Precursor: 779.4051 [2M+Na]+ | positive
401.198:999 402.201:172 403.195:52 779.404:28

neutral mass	378.2074
formula	C21H31ClN2O2
instrument	Bruker timsTOF Pro 2
collision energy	20/40/60 eV combined
ccs	286.6
